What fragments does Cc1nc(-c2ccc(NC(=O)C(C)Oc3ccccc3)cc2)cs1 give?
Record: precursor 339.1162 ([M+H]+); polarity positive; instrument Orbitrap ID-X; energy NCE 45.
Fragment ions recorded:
# S 30-100%
245.0746 [C13H13N2OS+]
# M 5-30%
190.0560 [C10H10N2S+], 217.0797 [C12H13N2S+], 203.0765, 121.0648 [C8H9O+], 202.0687
# W 0-5%
246.0823 [C13H14N2OS+], 176.0530 [C10H10NS+]
